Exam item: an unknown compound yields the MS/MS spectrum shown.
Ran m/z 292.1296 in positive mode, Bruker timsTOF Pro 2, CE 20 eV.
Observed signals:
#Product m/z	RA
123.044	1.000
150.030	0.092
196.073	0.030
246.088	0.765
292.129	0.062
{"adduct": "[M+H]+", "formula": "C14H17N3O4", "smiles": "CCOC(=O)c1cn(C)nc1NC(=O)c1oc(C)cc1C"}
